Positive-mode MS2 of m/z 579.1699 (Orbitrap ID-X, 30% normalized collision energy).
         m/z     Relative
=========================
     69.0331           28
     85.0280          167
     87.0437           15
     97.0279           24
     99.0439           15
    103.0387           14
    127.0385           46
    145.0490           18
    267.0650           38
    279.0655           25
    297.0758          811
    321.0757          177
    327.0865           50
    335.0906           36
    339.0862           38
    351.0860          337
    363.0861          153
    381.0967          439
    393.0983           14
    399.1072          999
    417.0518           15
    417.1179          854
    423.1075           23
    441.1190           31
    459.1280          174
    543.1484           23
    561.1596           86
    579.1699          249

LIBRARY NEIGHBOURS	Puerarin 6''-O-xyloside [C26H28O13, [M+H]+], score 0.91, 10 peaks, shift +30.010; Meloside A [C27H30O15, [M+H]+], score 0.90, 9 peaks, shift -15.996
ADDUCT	[M+H]+
NEUTRAL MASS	578.1636
FORMULA	C27H30O14
FRAGMENTS	459.1280 C23H23O10+; 417.1179 C21H21O9+; 399.1072 C21H19O8+; 381.0967 C21H17O7+; 351.0860 C20H15O6+; 321.0757 C19H13O5+; 297.0758 C17H13O5+; 85.0280 C4H5O2+
NEUTRAL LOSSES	C6H10O5 (an anhydrohexose) to 417.1179, C6H12O6 (a hexose) to 399.1072
SMILES	O=c1c(-c2ccc(OC3OC(CO)C(O)C(O)C3O)cc2)coc2c(C3OC(CO)C(O)C(O)C3O)c(O)ccc12
